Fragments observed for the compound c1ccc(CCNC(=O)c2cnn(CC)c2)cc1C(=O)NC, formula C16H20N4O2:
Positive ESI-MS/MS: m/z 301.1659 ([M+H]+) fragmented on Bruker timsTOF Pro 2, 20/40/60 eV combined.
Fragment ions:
Product m/z	rel. int.
123.0558	1000
270.1239	665
95.0244	479
131.0498	397
103.0547	354
97.0763	187
77.0391	137
301.1658	90
162.0917	85
283.1554	63
105.0704	34
205.0974	26
144.0813	23
91.0542	23
69.0452	22
CCS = 167.6
